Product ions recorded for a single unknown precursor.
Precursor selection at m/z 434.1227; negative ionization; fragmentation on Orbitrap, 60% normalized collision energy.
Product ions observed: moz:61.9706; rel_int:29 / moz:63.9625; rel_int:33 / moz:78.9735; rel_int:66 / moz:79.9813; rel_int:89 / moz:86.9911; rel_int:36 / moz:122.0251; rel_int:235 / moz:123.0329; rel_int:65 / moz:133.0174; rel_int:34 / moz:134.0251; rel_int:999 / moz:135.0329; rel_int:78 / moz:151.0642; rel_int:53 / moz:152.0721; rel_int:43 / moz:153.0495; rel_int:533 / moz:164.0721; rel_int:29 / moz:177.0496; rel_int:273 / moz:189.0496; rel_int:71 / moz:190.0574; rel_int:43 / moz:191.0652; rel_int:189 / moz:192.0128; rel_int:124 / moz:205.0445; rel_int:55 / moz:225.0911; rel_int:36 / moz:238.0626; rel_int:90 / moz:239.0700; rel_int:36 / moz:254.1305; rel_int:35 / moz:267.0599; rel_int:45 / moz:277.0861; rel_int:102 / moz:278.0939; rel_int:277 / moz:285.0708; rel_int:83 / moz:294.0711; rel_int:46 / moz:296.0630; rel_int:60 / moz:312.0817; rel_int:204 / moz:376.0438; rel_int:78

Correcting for [M-H]-, the parent compound comes out at 434.1227 + 1.0073 = 435.1300 Da.
Formula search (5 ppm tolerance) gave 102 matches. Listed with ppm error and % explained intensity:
C15H20F3N7O3S -0.2 ppm, 90%
C17H26FN3O5S2 +0.4 ppm, 78%
C19H23FN5O2PS +1.3 ppm, 98%
C16H24F2N5O3PS -1.3 ppm, 83%
C20H25N3O4S2 +3.1 ppm, 100%
Parsimony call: C20H25N3O4S2 (+3.1 ppm, RDBE 10) beats C19H23FN5O2PS, which covers the fragments equally but needs more heteroatom kinds.
So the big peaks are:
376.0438 C16H14N3O4S2-, loss of C4H10
192.0128 C9H6NO2S-, loss of C11H18N2O2S
191.0652 C10H11N2S-, loss of C10H13NO4S
189.0496 C10H9N2S-, loss of C10H15NO4S
177.0496 C9H9N2S-, loss of C11H15NO4S
79.9813 H2NO2S-, loss of C20H22N2O2S
78.9735 HNO2S-, loss of C20H23N2O2S
Portions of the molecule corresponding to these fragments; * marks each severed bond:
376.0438 *Oc1ccc(O*)c(NS(=O)(=O)c2c(C)sc(C)c2-c2cc(C)[nH]n2)c1
191.0652 *c1c(C)sc(C)c1-c1cc(C)[nH]n1
189.0496 *c1c(C)sc(C)c1-c1cc(C)[nH]n1
79.9813 *NS(*)(=O)=O
Best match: CCOc1ccc(OCC)c(NS(=O)(=O)c2c(C)sc(C)c2-c2cc(C)[nH]n2)c1 [C20H25N3O4S2]
